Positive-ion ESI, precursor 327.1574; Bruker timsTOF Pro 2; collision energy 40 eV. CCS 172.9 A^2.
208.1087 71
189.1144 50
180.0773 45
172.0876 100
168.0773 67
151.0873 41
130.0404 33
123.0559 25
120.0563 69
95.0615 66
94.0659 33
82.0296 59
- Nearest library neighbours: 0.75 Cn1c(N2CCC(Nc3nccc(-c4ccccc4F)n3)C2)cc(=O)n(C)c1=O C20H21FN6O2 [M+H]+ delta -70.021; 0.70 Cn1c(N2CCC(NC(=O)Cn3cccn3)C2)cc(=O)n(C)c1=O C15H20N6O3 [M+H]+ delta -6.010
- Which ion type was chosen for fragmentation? [M+H]+
- Formula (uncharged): C16H18N6O2
- Looking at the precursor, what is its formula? C16H19N6O2+
- Report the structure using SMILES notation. Cn1c(N2CCC(Nc3ccnc(C#N)c3)C2)cc(=O)n(C)c1=O
